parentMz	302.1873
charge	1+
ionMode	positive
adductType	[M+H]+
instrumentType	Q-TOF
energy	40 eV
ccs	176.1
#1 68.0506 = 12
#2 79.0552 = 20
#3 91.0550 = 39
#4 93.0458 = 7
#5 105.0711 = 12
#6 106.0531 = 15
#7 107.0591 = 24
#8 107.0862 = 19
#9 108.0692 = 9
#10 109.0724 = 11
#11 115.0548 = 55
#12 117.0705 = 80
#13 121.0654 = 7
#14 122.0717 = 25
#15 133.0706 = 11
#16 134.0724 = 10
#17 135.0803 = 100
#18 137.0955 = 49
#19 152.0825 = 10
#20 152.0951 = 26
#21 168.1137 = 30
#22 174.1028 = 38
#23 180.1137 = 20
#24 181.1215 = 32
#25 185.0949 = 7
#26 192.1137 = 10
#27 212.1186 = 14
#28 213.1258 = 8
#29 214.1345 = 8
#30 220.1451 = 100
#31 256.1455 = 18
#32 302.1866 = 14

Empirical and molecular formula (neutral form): C17H23N3O2. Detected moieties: aniline nitrogen, pyrrolidine, furan, pyrimidine. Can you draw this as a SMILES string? CCOCc1nc(C)cc(N2CCCC2c2ccc(C)o2)n1.
